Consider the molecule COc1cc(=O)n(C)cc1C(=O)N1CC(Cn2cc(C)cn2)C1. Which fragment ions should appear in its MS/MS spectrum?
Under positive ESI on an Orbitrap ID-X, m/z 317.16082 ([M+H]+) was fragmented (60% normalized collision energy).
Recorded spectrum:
42.03373, 29 C2H4N+; 68.04917, 22 C4H6N+; 69.03321, 58 C4H5O+; 83.06005, 36 C4H7N2+; 84.04405, 31 C4H6NO+; 95.06003, 227 C5H7N2+; 96.04399, 26 C5H6NO+; 108.04412, 25 C6H6NO+; 109.02808, 25 C6H5O2+; 121.07571, 30 C7H9N2+; 125.02299, 404; 135.09141, 52 C8H11N2+; 138.05472, 32 C7H8NO2+; 140.07036, 72 C7H10NO2+; 152.03406, 44 C7H6NO3+; 153.10204, 127 C8H13N2O+; 166.04973, 999 C8H8NO3+; 178.09746, 544 C9H12N3O+; 180.05295, 22 C8H8N2O3+; 195.07643, 73 C9H11N2O3+
